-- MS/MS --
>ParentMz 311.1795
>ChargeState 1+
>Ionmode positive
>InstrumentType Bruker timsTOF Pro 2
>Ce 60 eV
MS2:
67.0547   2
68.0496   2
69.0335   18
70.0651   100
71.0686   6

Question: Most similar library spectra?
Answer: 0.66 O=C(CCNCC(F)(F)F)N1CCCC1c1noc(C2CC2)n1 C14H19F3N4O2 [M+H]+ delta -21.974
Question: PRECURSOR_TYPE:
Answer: [M+H]+
Question: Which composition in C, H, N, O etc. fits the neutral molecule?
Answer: C16H26N2O2S
Question: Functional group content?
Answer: amide, thioether, pyrrolidine
Question: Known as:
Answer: 1-cyclopropanecarbonyl-N-[2-(ethylsulfanyl)cyclopentyl]pyrrolidine-2-carboxamide
Question: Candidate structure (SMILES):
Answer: CCSC1CCCC1NC(=O)C1CCCN1C(=O)C1CC1
